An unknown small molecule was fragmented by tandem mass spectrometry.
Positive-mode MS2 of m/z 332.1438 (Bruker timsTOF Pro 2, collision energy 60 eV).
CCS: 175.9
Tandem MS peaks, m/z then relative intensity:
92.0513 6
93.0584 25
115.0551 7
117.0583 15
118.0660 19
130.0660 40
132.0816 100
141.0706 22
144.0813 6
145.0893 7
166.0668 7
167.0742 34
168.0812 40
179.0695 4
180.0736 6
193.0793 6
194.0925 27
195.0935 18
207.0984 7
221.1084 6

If [M+H]+ is correct, the neutral compound is 332.1438 - 1.0073 = 331.1365 Da.
formula_candidates=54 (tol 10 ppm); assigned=C17H21N3O2S; error=+3.2 ppm; rdbe=9
With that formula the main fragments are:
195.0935 C10H15N2S+, loss of C7H7NO2
167.0742 C12H9N+, loss of C5H13N2O2S
145.0893 C10H11N+, loss of C7H11N2O2S
132.0816 C9H10N+, loss of C8H12N2O2S
130.0660 C9H8N+, loss of C8H14N2O2S
118.0660 C8H8N+, loss of C9H14N2O2S
117.0583 C8H7N+, loss of C9H15N2O2S
115.0551 C9H7+, loss of C8H15N3O2S
93.0584 C6H7N+, loss of C11H15N2O2S
Q: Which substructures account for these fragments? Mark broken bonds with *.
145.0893 *CN1CCCc2ccc(*)cc21
132.0816 *c1ccc2c(c1)N(*)CCC2
130.0660 *c1ccc2c(c1)N(*)CCC2
93.0584 *Cc1ccccn1
Record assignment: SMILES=CN(C)S(=O)(=O)c1ccc2c(c1)N(Cc1ccccn1)CCC2; formula=C17H21N3O2S
Caveat: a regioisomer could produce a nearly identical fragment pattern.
